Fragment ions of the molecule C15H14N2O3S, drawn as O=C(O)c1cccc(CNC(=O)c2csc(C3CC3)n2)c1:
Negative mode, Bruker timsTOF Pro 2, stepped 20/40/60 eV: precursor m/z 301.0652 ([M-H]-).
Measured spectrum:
82.996:20 90.035:4 100.022:5 104.050:8[C7H6N-] 124.023:70[C6H6NS-] 166.020:4[C7H6N2OS-] 190.034:3 217.044:6[C11H9N2OS-] 223.086:3 257.075:8[C14H13N2OS-] 301.066:100[C15H13N2O3S-]
CCS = 179.7
